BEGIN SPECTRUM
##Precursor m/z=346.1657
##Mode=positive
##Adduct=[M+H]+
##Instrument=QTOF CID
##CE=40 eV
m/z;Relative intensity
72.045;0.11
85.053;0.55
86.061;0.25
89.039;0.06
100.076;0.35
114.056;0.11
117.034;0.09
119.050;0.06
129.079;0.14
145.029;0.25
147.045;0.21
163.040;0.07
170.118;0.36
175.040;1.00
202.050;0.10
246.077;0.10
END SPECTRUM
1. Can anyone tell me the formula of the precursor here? C19H24NO5+
2. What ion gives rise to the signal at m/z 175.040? C10H7O3+
3. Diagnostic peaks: 100.076 = methylene-morpholinium
4. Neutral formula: C19H23NO5
5. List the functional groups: amide, benzene ring, morpholine
6. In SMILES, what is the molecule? CC(C)CC1COCCN1C(=O)COc1ccc2ccc(=O)oc2c1
